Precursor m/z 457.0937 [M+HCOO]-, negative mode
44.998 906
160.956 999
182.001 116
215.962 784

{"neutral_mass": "412.0957", "candidate_formulas": "C19H22Cl2N2O4 (-0.4 ppm), C13H20N2O13 (-2.5 ppm), C11H10F6N10O (+2.8 ppm); 124 CHNOPSFCl formulas within 5 ppm", "formula": "C19H22Cl2N2O4", "groups": "amide; tertiary amine; benzene ring; morpholine; furan; aryl chloride", "smiles": "CCOc1c(Cl)cc(C(=O)NCC(c2ccco2)N2CCOCC2)cc1Cl", "instrument": "Orbitrap ID-X", "collision_energy": "NCE 60"}
